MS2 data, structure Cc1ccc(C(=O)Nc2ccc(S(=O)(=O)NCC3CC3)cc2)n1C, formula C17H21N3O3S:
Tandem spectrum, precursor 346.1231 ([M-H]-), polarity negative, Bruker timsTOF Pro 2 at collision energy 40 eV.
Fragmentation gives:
LARGE (> 30 %) at m/z 212.0954 [C13H12N2O-].
MEDIUM (5–30 %) at m/z 228.0911	251.0491 [C11H11N2O3S-]	346.1225 [C17H20N3O3S-].
SMALL (≤ 5 %) at m/z 94.0663 [C6H8N-]	118.0294 [C7H4NO-]	187.0869	208.0435 [C10H10NO2S-].
